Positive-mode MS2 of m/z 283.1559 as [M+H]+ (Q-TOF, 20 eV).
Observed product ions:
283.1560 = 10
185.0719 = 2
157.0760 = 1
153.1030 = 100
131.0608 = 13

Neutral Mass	282.1481
Precursor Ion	C16H19N4O+
Fragments	153.1030 C8H13N2O+; 131.0608 C8H7N2+
Formula	C16H18N4O
Rdbe	10
Groups	aniline nitrogen, nitrile, benzene ring
Smiles	CC(C)(C)c1noc(C2CN(c3ccccc3C#N)C2)n1
Name	2-[3-(3-tert-butyl-1,2,4-oxadiazol-5-yl)azetidin-1-yl]benzonitrile
